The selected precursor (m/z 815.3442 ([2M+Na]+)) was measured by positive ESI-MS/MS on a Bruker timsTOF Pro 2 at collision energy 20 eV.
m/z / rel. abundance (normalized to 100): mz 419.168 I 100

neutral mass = 396.1773
formula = C19H23F3N4O2
precursor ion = C38H46F6N8NaO4+
